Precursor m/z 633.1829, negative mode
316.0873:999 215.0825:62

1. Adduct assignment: [2M-H]-
2. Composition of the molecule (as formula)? C14H15N5O2S
3. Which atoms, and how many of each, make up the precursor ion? C28H29N10O4S2-
4. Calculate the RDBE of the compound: 10
5. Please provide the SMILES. O=C(Nc1nncs1)NC(CO)Cc1c[nH]c2ccccc12
6. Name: 3-[1-hydroxy-3-(1H-indol-3-yl)propan-2-yl]-1-(1,3,4-thiadiazol-2-yl)urea
7. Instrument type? Bruker timsTOF Pro 2
8. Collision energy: 20 eV
9. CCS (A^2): 227.3
